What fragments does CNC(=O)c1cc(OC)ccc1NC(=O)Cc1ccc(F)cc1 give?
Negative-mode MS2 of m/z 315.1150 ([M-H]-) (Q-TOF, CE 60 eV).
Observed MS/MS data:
107.037:100 163.051:60 164.059:51 135.024:33 190.038:15 148.040:13 266.051:2 162.043:2
